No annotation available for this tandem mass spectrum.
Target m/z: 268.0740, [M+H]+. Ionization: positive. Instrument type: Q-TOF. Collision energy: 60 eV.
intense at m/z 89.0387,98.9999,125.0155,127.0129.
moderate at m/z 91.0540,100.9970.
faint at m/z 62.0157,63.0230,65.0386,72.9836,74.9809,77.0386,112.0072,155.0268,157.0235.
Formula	C13H14ClNO3
Smiles	COc1cccc(Cl)c1CN1C(=O)CC(C)C1=O
Name	1-[(2-chloro-6-methoxyphenyl)methyl]-3-methylpyrrolidine-2,5-dione
